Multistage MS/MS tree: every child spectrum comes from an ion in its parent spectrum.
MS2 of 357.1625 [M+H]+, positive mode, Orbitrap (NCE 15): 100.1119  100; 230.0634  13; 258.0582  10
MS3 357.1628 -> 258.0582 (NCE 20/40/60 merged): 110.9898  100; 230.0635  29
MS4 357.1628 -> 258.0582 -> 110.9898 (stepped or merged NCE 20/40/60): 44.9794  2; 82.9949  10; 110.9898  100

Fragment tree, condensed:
C20H25N2O2S+ -(C6H13N)-> C14H12NO2S+ -(C9H9NO)-> C5H3OS+
{"formula": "C20H24N2O2S", "smiles": "CC(C)C1CN(C(=O)C(Cc2ccccc2)NC(=O)c2cccs2)C1"}
